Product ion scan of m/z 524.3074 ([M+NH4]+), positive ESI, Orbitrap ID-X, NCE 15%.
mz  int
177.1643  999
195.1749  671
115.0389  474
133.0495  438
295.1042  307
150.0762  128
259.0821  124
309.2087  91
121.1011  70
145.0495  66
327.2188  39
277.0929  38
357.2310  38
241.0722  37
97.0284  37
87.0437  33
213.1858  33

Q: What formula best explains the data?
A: C24H42O11
Q: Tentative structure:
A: CC(O)C=CC1C(C)CC(OC2OC(COC3OCC(O)(CO)C3O)C(O)C(O)C2O)CC1(C)C
